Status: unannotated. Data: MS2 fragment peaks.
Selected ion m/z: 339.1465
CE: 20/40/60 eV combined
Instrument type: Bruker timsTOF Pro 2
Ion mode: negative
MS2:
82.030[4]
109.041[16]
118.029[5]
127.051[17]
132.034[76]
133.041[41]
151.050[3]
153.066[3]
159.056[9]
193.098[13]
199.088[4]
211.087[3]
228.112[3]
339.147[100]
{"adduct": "[M-H]-", "formula": "C18H20N4O3", "smiles": "O=C1CCC(C(=O)NC2CC3(C2)CC3Nc2nc3ccccc3o2)N1"}
